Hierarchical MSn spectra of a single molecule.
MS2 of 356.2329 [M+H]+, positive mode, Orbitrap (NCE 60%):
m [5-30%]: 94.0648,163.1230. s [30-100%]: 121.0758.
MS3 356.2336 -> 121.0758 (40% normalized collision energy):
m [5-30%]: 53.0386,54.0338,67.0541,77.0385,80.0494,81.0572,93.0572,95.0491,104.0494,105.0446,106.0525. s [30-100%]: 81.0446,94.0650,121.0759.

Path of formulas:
C21H30N3O2+ -(C14H21NO2)-> C7H9N2+
Formula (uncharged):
C21H29N3O2
Which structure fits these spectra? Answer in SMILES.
CC(C)Oc1cccc(CC(=O)NC2CCCc3cn(C(C)C)nc32)c1
